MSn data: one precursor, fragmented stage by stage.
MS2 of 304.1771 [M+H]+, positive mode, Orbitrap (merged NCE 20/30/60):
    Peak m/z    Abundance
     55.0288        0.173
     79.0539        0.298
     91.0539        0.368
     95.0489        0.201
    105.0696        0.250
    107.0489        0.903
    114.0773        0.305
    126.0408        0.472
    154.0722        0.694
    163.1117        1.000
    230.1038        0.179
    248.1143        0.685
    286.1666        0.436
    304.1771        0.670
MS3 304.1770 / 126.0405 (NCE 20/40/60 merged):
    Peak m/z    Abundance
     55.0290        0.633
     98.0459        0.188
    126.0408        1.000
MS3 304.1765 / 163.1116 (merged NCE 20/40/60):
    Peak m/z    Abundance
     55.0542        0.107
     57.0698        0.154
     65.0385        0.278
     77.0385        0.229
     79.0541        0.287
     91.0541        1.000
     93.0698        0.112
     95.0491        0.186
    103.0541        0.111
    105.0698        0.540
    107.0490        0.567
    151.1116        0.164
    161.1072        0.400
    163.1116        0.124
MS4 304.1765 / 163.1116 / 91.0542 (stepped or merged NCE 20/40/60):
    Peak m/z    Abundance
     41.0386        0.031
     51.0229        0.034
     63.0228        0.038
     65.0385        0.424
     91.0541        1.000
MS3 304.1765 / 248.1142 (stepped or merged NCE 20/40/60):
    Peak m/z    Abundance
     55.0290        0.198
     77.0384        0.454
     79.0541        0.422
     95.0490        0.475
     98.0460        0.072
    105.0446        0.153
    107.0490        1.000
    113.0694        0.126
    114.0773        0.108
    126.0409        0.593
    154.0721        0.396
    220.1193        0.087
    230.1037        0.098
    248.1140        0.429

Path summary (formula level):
C15H22N5O2+, minus C12H18O gives C3H4N5O+
C15H22N5O2+, minus C4H7N5O gives C11H15O+, minus C4H8O gives C7H7+
C15H22N5O2+, minus C4H8 gives C11H14N5O2+
FORMULA: C15H21N5O2
SMILES: CCC(C)c1ccc(OCC(=O)Nc2nnn(CC)n2)cc1
